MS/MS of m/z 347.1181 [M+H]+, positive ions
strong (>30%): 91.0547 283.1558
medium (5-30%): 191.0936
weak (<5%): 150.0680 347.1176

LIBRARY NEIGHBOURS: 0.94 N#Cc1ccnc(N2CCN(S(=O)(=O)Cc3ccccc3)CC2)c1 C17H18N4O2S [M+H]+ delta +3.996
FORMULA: C16H18N4O3S
SMILES: n1ccncc1C(=O)N1CCN(S(=O)(=O)Cc2ccccc2)CC1
INSTRUMENT: Bruker timsTOF Pro 2
COLLISION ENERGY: 20 eV
CCS: 174.6
